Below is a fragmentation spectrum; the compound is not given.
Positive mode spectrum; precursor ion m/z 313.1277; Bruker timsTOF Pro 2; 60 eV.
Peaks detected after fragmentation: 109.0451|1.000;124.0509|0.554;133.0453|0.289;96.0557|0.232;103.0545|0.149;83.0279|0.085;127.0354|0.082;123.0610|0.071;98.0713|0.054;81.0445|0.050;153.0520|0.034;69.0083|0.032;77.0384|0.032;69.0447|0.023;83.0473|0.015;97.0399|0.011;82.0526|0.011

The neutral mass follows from [M+H]+ as 313.1277 - 1.0073 = 312.1204 Da.
Accurate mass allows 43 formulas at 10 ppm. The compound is C14H15F3N4O (+2.0 ppm, 8 rings plus double bonds).
Breaking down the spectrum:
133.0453 C9H6F+, loss of C5H10F2N4O
124.0509 C5H6N3O+, loss of C9H10F3N
103.0545 C8H7+, loss of C6H9F3N4O
98.0713 C4H8N3+, loss of C10H8F3NO
96.0557 C4H6N3+, loss of C10H10F3NO
81.0445 C4H5N2+, loss of C10H11F3N2O
77.0384 C6H5+, loss of C8H11F3N4O; phenyl
Observed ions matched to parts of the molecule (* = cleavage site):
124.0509 *C(=O)Nc1ccn(C)n1
103.0545 *C(*)(C)c1ccccc1
98.0713 *Nc1ccn(C)n1
96.0557 *Nc1ccn(C)n1
Solution: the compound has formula C14H15F3N4O and SMILES Cn1ccc(NC(=O)NC(C)(c2ccccc2)C(F)(F)F)n1.
No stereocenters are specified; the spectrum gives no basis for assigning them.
